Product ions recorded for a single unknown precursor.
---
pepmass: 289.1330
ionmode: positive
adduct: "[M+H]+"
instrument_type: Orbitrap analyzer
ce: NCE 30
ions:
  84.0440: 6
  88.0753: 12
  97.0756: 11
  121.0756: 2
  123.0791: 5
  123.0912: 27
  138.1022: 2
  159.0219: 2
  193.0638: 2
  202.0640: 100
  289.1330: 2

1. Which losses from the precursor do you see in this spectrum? C4H9NO (morpholine) to 202.0640
2. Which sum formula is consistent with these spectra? C11H20N4O3S
3. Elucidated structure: Cc1nn(C)cc1C(C)NS(=O)(=O)N1CCOCC1
